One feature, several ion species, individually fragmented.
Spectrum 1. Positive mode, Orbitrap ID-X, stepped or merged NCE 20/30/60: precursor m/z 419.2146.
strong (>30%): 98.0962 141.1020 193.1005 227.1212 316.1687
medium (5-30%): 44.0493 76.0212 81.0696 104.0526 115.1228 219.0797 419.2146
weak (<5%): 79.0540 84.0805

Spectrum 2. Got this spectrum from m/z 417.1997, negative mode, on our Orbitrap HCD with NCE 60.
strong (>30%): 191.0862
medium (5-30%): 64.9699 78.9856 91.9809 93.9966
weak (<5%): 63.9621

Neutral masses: 418.2073 from 419.2146 as [M+H]+, 418.2070 from 417.1997 as [M-H]-.
MolecularFormula:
C18H34N4O3S2
Assign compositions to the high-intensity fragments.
from the [M+H]+ precursor, 316.1687 C14H26N3O3S+, 227.1212 C11H19N2OS+, 193.1005 C7H17N2O2S+, 141.1020 C7H13N2O+, 98.0962 C6H12N+
Structure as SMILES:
CS(=O)(=O)NCC1CCCCN1C(=O)NCC1(N2CCSCC2)CCCC1
